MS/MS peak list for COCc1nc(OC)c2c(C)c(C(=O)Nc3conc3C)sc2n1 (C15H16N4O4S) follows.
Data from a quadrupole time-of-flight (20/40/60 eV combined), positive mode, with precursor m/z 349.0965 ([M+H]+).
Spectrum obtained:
HIGH [>30%] | 177.013 [C8H5N2OS+]; 220.031; 317.071 [C14H13N4O3S+]; 349.097 [C15H17N4O4S+]
MID [5-30%] | 122.007; 149.018 [C7H5N2S+]; 163.034 [C8H7N2S+]; 191.029 [C9H7N2OS+]; 192.036 [C9H8N2OS+]
LOW [<5%] | 119.062; 123.015; 136.023; 137.030; 162.026 [C8H6N2S+]; 193.043 [C9H9N2OS+]; 232.055; 248.050 [C11H10N3O2S+]; 289.076 [C13H13N4O2S+]
CCS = 184.4
